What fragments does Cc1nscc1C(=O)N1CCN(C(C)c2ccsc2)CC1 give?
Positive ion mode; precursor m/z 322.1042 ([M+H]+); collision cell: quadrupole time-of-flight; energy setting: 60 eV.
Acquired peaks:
strong (>30%): 77.039 111.027 126.001
medium (5-30%): 67.054 84.974 113.023
weak (<5%): 65.039 85.010 98.007
